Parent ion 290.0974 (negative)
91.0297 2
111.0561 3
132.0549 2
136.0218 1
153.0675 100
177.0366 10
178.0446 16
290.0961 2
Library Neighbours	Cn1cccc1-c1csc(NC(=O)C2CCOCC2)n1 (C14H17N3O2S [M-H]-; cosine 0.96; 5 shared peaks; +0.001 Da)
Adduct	[M-H]-
Formula	C14H17N3O2S
Fragments	178.0446 C8H8N3S-
Smiles	Cn1cccc1-c1csc(NC(=O)CC2CCCO2)n1
Instrument	Bruker timsTOF Pro 2
Collision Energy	40 eV
Ccs	173.8
